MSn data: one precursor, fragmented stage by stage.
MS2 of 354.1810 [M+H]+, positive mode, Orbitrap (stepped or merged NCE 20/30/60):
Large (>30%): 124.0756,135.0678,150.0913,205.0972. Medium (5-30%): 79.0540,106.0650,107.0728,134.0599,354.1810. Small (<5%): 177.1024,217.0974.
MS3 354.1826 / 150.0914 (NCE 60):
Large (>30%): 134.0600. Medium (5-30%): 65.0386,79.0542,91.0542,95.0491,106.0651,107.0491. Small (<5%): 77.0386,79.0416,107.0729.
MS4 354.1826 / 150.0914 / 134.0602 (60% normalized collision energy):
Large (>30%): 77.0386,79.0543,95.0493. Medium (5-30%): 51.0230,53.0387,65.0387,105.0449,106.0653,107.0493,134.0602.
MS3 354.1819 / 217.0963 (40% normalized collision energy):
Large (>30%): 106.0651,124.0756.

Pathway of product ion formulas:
C20H24N3O3+, minus C11H12N2O2 gives C9H12NO+, minus CH4 gives C8H8NO+
C20H24N3O3+, minus C8H11NO gives C12H13N2O2+
FORMULA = C20H23N3O3
SMILES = COc1ccc(C)cc1N1CC(C(=O)NCc2cccc(C)n2)CC1=O
